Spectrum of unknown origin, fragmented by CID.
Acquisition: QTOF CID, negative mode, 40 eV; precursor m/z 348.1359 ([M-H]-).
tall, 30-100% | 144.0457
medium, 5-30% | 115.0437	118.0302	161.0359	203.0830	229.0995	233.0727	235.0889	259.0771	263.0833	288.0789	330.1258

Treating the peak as [M-H]- leaves a neutral of 348.1359 + 1.0073 = 349.1432 Da.
At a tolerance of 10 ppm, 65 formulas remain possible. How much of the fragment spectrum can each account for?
C11H21FN7O3P +1.2 ppm, 100%
C20H19N3O3 +1.5 ppm, 100%
C10H17F2N9O3 +2.7 ppm, 100%
C14H20N7O2P +4.5 ppm, 100%
C13H16FN9O2 +6.0 ppm, 100%
Rather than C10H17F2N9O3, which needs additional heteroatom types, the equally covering C20H19N3O3 is selected (+1.5 ppm, RDBE 13).
Proposed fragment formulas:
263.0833 C16H11N2O2-, loss of C4H7NO
235.0889 C15H11N2O-, loss of C5H7NO2
203.0830 C11H11N2O2-, loss of C9H7NO
161.0359 C8H5N2O2-, loss of C12H13NO
144.0457 C9H6NO-, loss of C11H12N2O2
Each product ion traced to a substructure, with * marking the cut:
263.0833 *c1ccccc1NC(=O)c1ccc(-c2cnco2)cc1
203.0830 *C(=O)Nc1ccccc1C(=O)NCCC
161.0359 *NC(=O)c1ccccc1NC(*)=O
144.0457 *c1ccc(-c2cnco2)cc1
Our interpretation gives 4-(1,3-oxazol-5-yl)-N-[2-(propylcarbamoyl)phenyl]benzamide (C20H19N3O3): CCCNC(=O)c1ccccc1NC(=O)c1ccc(-c2cnco2)cc1
